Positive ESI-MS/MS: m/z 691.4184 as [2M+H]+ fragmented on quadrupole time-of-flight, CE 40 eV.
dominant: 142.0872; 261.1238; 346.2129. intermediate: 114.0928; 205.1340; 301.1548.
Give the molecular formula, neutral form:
C19H27N3O3
Peak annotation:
346.2129 C19H28N3O3+, 261.1238 C14H17N2O3+, 142.0872 C7H12NO2+
DBE:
8
Which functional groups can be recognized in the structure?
amide; benzene ring
Structure, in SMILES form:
CCNC(=O)CCCC(=O)Nc1ccc(C(=O)NC2CCCC2)cc1
